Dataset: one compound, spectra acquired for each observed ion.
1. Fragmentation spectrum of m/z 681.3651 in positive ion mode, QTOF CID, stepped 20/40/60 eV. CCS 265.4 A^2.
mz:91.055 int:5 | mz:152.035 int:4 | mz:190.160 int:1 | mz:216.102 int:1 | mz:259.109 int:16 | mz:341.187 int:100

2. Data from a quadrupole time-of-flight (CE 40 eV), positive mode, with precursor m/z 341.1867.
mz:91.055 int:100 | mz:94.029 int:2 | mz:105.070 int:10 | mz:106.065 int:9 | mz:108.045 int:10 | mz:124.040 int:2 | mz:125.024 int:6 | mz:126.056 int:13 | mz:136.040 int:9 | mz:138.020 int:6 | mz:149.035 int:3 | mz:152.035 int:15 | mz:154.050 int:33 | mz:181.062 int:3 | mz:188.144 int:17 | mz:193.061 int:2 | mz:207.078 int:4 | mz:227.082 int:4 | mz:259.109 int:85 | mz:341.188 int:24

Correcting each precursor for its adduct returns 340.1789 from 681.3651 as [2M+H]+; 340.1794 from 341.1867 as [M+H]+.
FORMULA	C20H24N2O3
FRAGMENTS	from the [M+H]+ precursor, 259.109 C14H15N2O3+; 188.144 C13H18N+; 154.050 C7H8NO3+; 152.035 C7H6NO3+; 91.055 C7H7+
SMILES	COc1cc(=O)[nH]cc1C(=O)N(Cc1ccccc1)C1CCCCC1
